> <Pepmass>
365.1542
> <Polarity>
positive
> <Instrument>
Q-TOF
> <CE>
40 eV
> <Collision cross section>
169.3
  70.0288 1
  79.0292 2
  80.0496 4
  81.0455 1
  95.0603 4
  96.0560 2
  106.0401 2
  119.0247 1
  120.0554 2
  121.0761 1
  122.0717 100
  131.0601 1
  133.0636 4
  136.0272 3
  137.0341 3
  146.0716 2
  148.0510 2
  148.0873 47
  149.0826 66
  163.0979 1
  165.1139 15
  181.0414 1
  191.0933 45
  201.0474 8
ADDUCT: [M+H]+
FORMULA: C16H18F2N6O2
SMILES: O=C(Nc1cccnc1OCC(F)F)N1CCN(c2ncccn2)CC1
